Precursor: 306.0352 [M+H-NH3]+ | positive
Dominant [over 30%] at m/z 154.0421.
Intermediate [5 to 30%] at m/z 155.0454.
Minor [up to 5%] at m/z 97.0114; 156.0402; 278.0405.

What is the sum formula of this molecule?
C15H15ClN2O2S
Annotated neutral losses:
CO (carbon monoxide) to 278.0405
What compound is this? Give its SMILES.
CC(NC(=O)Cc1cccs1)(C(N)=O)c1cccc(Cl)c1
Instrument:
Bruker timsTOF Pro 2
Which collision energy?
20 eV
Collision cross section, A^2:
168.8
